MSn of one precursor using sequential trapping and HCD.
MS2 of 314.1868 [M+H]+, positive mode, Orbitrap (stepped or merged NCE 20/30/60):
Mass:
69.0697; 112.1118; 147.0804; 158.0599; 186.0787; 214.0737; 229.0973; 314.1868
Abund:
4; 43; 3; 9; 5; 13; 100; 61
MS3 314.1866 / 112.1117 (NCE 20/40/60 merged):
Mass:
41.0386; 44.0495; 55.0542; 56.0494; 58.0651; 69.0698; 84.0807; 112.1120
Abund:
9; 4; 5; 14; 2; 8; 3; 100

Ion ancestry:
C18H24N3O2+, minus C11H10N2O2 gives C7H14N+
- What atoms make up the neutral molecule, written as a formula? C18H23N3O2
- What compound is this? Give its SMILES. COc1ccc(-c2cc(=O)n(CCN3CCCCC3)cn2)cc1
